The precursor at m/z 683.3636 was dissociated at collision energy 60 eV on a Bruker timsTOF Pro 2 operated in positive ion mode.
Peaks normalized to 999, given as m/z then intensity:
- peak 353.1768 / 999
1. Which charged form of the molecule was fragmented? [2M+Na]+
2. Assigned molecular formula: C15H24F2N4O2
